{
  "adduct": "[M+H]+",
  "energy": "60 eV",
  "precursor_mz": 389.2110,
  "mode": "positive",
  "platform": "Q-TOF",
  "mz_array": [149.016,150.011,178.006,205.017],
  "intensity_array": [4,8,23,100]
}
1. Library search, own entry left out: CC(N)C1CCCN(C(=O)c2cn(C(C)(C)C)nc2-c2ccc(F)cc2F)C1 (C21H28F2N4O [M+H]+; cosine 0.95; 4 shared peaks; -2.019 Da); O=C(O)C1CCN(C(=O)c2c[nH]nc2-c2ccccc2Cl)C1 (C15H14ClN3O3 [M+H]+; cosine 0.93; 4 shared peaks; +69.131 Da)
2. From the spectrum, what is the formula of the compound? C21H29ClN4O
3. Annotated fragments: 205.017 C10H6ClN2O+
4. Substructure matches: amide; secondary amine; benzene ring; piperidine; pyrazole; aryl chloride
5. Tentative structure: N(CCC1CCCNC1)C(=O)c1cn(C(C)(C)C)nc1-c1ccccc1Cl
6. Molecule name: 1-tert-butyl-3-(2-chlorophenyl)-N-[2-(piperidin-3-yl)ethyl]-1H-pyrazole-4-carboxamide
